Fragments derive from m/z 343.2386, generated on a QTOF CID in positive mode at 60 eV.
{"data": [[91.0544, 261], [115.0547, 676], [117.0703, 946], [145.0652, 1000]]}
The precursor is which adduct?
[M+H]+
Which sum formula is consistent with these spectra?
C21H30N2O2
Which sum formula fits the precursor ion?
C21H31N2O2+
Exercise: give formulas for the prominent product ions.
145.0652 C10H9O+, 117.0703 C9H9+, 115.0547 C9H7+, 91.0544 C7H7+
Inferred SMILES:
O=C(c1ccc2c(c1)CCC2)N1CCC(CCN2CCOCC2)CC1
